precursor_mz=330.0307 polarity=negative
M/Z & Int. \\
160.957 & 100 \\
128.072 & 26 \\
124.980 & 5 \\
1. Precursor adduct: [M-H]-
2. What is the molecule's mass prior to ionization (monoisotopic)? 331.0378
3. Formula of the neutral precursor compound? C14H15Cl2NO4
4. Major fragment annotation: 160.957 C6H3Cl2O-, 128.072 C6H10NO2-, 124.980 C6H2ClO-
5. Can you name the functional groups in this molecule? carboxylic acid; amide; benzene ring; piperidine; aryl chloride
6. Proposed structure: O=C(O)C1CCN(C(=O)COc2cc(Cl)cc(Cl)c2)CC1
7. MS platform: Bruker timsTOF Pro 2
8. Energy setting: 40 eV
9. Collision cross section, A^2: 181.8
